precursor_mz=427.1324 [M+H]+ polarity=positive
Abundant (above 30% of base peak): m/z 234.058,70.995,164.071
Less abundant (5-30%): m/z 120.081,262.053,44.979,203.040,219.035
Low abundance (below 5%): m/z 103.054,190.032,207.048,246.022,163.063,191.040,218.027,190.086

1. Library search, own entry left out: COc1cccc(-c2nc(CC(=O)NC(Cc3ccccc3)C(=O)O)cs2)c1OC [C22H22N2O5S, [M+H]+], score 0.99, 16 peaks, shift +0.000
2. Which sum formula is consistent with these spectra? C22H22N2O5S
3. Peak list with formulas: 262.053 C13H12NO3S+; 234.058 C12H12NO2S+; 203.040 C11H9NOS+; 164.071 C9H10NO2+; 120.081 C8H10N+
4. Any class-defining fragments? 120.081 = phenylalanine immonium
5. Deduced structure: c1c(-c2nc(CC(=O)NC(Cc3ccccc3)C(=O)O)cs2)ccc(OC)c1OC
6. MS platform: Orbitrap ID-X
7. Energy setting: NCE 60%
